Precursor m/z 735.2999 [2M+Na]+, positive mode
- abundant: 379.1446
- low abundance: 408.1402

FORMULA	C17H22F2N2O4
INSTRUMENT	Bruker timsTOF Pro 2
COLLISION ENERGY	stepped 20/40/60 eV
CCS	250.9
